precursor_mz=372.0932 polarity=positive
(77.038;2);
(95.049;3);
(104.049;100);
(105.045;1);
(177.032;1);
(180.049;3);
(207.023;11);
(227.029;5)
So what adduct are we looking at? [M+H]+. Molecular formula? C17H11F6N3. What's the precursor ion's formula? C17H12F6N3+. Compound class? Triazines / 1,3,5-triazines. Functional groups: benzene ring, trifluoromethyl. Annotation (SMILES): FC(F)(F)C1(C(F)(F)F)N=C(c2ccccc2)NC(c2ccccc2)=N1. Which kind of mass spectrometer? Orbitrap ID-X. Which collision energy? 60% (normalized).
